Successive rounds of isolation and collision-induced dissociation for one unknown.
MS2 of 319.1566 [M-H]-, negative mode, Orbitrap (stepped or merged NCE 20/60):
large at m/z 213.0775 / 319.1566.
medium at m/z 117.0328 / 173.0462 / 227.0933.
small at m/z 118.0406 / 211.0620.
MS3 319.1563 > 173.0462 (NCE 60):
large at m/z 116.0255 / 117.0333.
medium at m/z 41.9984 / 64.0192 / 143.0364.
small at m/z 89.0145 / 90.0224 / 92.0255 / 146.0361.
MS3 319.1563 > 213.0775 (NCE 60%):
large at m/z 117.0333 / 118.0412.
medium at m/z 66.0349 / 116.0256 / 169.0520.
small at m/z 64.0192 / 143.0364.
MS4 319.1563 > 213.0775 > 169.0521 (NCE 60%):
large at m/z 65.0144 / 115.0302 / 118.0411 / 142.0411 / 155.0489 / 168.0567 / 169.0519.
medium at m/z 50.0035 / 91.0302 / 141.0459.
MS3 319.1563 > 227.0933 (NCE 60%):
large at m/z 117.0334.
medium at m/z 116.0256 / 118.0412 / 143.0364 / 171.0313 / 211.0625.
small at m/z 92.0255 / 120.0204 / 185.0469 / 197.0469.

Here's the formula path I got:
C19H19N4O- -(C11H14)-> C8H5N4O-
C19H19N4O- -(C8H10)-> C11H9N4O- -(C2H4O)-> C9H5N4-
C19H19N4O- -(C7H8)-> C12H11N4O-
1. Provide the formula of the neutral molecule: C19H20N4O
2. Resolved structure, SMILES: CC1CN(C(=O)c2cnc3nc[nH]c3c2)CCC1c1ccccc1
